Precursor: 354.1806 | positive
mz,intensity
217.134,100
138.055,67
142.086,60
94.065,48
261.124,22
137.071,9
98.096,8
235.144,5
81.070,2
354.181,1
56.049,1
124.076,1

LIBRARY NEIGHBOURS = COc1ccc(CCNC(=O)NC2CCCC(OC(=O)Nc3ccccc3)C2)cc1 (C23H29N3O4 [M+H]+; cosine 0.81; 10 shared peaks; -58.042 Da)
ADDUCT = [M+H]+
FORMULA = C20H23N3O3
PRECURSOR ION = C20H24N3O3+
FRAGMENTS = 261.124 C14H17N2O3+, 235.144 C13H19N2O2+, 217.134 C13H17N2O+, 142.086 C7H12NO2+, 138.055 C7H8NO2+, 137.071 C7H9N2O+, 98.096 C6H12N+, 94.065 C6H8N+
GROUPS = urea; carbamate; benzene ring
SMILES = O=C(Nc1ccccc1)NC1CCCC(OC(=O)Nc2ccccc2)C1
INSTRUMENT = Orbitrap ID-X
COLLISION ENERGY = NCE 15%
